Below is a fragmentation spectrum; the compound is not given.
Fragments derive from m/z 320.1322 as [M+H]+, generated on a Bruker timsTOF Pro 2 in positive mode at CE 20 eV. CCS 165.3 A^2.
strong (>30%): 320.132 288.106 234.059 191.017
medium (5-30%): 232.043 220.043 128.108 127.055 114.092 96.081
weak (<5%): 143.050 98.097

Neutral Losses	CH4O (methanol) to 288.106
Formula	C17H21NO3S
Rdbe	8
Smiles	COCC1CCCN(S(=O)(=O)c2cccc3ccccc23)C1
